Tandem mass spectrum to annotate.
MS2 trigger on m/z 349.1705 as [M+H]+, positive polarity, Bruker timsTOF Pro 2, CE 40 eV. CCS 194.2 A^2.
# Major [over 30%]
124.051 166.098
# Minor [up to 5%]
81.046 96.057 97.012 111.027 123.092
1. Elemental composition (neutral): C17H24N4O2S
2. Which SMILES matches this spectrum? CC1CN(C(=O)Nc2cn(C)nc2C(C)C)CC(c2ccsc2)O1
3. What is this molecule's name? 2-methyl-N-[1-methyl-3-(propan-2-yl)-1H-pyrazol-4-yl]-6-(thiophen-3-yl)morpholine-4-carboxamide
